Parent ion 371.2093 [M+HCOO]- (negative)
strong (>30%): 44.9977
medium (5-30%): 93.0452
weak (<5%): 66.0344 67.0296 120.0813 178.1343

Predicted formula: C19H26N4O. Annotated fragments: 178.1343 C10H16N3-; 93.0452 C5H5N2-; 67.0296 C3H3N2-; 66.0344 C4H4N-. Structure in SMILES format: Cc1cccc(C)c1NC(=O)c1cnn(CCN2CCCCC2)c1. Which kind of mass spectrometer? Orbitrap ID-X. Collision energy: NCE 60%.
